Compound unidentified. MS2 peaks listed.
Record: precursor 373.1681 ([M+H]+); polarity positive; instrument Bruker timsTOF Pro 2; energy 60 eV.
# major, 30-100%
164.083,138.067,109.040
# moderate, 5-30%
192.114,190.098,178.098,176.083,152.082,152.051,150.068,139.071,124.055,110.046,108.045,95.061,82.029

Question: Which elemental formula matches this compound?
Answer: C19H21FN4O3
Question: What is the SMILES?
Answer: n1ccc(OC)nc1N1CCC(C(=O)N2CCOc3ccc(F)cc32)CC1
